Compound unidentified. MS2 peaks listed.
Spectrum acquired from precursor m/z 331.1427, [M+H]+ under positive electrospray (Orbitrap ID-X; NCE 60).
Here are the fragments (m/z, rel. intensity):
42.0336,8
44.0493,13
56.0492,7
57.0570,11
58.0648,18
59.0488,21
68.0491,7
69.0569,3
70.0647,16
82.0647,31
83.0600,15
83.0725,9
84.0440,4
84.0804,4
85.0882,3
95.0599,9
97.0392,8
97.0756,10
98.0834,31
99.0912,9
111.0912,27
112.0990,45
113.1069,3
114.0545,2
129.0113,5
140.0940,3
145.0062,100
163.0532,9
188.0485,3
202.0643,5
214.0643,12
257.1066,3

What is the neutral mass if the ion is [M+H]+? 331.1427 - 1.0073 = 330.1354 Da.
Against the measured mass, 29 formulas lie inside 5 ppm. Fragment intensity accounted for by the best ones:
C13H22N4O4S -2.3 ppm, 100%
C11H16F2N8O2 -3.0 ppm, 77%
C12H25F2N2O2PS +3.6 ppm, 95%
C13H19F5N2O2 -3.8 ppm, 77%
The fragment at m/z 188.0485 argues against C12H25F2N2O2PS, since only C13H22N4O4S gives a fit, namely C6H10N3O2S+.
Fragment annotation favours C13H22N4O4S, with a -2.3 ppm error and RDBE of 5.
Candidate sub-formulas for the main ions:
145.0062 C4H5N2O2S+, loss of C9H18N2O2
112.0990 C6H12N2+, loss of C7H11N2O4S
111.0912 C6H11N2+, loss of C7H12N2O4S
98.0834 C5H10N2+, loss of C8H13N2O4S
82.0647 C5H8N+, loss of C8H15N3O4S
The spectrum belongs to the C13H22N4O4S compound n1cc(S(=O)(=O)N2CCCN(C(=O)COCC)CC2)cn1C.
